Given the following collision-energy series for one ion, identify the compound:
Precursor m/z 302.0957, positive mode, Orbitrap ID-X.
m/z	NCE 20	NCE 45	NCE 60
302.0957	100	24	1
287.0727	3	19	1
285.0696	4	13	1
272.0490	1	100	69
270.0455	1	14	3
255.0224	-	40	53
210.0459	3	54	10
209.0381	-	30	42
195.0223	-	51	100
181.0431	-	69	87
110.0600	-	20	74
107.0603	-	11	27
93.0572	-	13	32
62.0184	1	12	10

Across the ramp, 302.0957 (C15H16N3O2S+) is the base peak at the low end and 195.0223 (C8H7N2O2S+) at the high end.
adduct: [M+H]+
fragments: 287.0727 C14H13N3O2S+, 285.0696 C15H13N2O2S+, 272.0490 C13H10N3O2S+, 270.0455 C14H10N2O2S+, 255.0224 C13H7N2O2S+, 210.0459 C9H10N2O2S+, 209.0381 C9H9N2O2S+, 195.0223 C8H7N2O2S+
formula: C15H15N3O2S
smiles: COc1ccc(OC)c2sc(NCc3ccccn3)nc12
